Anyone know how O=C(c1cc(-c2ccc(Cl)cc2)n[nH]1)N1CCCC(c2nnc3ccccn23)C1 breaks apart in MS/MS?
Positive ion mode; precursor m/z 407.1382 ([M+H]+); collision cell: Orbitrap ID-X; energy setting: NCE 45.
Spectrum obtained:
peakList = [(84.0808,21,"C5H10N+"),(134.0714,27,"C7H8N3+"),(146.0713,36,"C8H8N3+"),(174.1028,304,"C10H12N3+"),(186.1028,146,"C11H12N3+"),(203.1294,999,"C11H15N4+"),(205.0168,35,"C10H6ClN2O+"),(223.0273,484)]
